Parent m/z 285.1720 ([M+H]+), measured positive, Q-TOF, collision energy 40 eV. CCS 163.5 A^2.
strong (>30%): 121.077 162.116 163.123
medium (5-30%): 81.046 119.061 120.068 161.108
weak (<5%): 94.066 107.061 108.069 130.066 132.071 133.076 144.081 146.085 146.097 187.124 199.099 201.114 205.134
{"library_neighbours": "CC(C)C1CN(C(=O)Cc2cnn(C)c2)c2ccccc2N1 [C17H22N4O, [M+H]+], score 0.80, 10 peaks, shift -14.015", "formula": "C16H20N4O", "fragments": "163.123 C10H15N2+, 162.116 C10H14N2+, 161.108 C10H13N2+, 130.066 C9H8N+, 121.077 C7H9N2+, 120.068 C7H8N2+, 119.061 C7H7N2+, 81.046 C4H5N2+", "smiles": "CC(=O)N1CC(C)CN(Cc2cc[nH]n2)c2ccccc21"}
